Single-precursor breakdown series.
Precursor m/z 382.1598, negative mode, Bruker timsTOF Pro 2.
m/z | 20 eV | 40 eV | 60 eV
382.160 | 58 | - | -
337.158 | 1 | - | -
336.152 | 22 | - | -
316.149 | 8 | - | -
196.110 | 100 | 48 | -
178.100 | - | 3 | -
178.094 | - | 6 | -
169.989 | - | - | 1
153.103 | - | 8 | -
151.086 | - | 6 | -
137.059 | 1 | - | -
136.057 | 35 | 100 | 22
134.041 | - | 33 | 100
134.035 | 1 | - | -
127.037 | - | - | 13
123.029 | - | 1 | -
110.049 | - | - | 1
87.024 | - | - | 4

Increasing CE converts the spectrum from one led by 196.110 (C9H14N3O2-) to one led by 134.041 (C8H5FN-).
Precursor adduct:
[M+HCOO]-
Annotated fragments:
336.152 C17H20F2N3O2-; 196.110 C9H14N3O2-; 136.057 C8H7FN-; 134.041 C8H5FN-; 127.037 C7H5F2-
What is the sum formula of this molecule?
C17H21F2N3O2
Annotation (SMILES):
c1(CCNC(=O)NCC2CC(=O)N(C3CC3)C2)ccc(F)cc1F
Which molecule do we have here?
3-[(1-cyclopropyl-5-oxopyrrolidin-3-yl)methyl]-1-[2-(2,4-difluorophenyl)ethyl]urea
